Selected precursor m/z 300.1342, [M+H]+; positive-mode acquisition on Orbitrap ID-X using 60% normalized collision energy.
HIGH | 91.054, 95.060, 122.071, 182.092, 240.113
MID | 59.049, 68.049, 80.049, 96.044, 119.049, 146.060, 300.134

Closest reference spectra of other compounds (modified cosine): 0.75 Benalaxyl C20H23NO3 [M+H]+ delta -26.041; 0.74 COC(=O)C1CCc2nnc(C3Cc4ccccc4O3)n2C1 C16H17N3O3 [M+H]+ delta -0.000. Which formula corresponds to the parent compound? C16H17N3O3. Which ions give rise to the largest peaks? 240.113 C14H14N3O+; 182.092 C8H12N3O2+; 122.071 C6H8N3+; 119.049 C8H7O+; 91.054 C7H7+. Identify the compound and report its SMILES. COC(=O)C1CCn2c(nnc2C2Cc3ccccc3O2)C1.
